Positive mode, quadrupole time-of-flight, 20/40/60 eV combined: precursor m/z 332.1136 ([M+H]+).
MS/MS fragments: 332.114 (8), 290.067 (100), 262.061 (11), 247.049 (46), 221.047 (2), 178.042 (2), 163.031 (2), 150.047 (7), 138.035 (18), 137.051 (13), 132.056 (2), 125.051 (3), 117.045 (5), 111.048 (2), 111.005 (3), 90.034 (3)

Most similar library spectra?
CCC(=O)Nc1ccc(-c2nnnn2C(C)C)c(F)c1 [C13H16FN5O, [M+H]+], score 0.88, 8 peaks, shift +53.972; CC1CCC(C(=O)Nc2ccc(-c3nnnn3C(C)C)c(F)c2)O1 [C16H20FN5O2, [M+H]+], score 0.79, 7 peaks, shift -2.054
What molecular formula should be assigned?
C13H13F4N5O
Observed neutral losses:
C3H6 (propene) to 290.067
Structure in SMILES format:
CC(C)n1nnnc1-c1ccc(NC(=O)CC(F)(F)F)cc1F
Which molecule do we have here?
3,3,3-trifluoro-N-{3-fluoro-4-[1-(propan-2-yl)-1H-1,2,3,4-tetrazol-5-yl]phenyl}propanamide
